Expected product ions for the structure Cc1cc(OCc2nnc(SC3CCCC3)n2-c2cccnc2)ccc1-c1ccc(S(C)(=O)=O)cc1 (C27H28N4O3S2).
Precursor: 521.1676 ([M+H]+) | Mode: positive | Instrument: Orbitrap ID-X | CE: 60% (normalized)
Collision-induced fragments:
105.0446:2 123.0011:6 132.0555:3 133.0633:55 137.0167:3 150.0119:34 151.0198:28 158.0586:2 164.0275:2[C7H6N3S+] 184.0883:4[C13H12O+] 191.0385:100[C8H7N4S+] 192.0462:9[C8H8N4S+]
